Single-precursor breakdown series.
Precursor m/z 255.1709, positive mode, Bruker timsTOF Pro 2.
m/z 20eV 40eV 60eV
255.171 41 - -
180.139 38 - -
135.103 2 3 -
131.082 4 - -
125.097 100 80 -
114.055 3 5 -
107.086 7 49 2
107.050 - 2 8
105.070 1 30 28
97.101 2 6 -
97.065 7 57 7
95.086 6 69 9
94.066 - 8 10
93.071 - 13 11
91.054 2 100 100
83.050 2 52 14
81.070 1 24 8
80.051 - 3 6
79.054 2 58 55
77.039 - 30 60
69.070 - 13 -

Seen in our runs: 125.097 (C8H13O+) tops the low-energy scan, 91.054 (C7H7+) tops the high-energy scan.
Name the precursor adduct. [M+H]+. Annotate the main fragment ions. 180.139 C11H18NO+, 125.097 C8H13O+, 107.086 C8H11+, 105.070 C8H9+, 97.065 C6H9O+, 95.086 C7H11+, 94.066 C6H8N+, 93.071 C7H9+. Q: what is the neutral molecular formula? C13H22N2O3. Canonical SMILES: COC(=O)N1CC(NC2C3CCOC3C2(C)C)C1.
